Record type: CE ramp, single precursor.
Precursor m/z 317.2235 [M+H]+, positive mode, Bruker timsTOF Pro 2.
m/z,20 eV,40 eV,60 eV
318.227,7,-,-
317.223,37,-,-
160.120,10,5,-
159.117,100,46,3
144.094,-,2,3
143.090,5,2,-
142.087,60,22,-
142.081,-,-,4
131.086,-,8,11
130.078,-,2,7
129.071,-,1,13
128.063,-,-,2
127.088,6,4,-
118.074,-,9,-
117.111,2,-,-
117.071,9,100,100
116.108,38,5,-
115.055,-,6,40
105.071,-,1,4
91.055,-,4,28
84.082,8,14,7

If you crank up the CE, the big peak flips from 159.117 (C12H15+) to 117.071 (C9H9+).
Formula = C19H28N2O2
Smiles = COC1CCN(C(=O)NC2CC(C(C)C)c3ccccc32)CC1
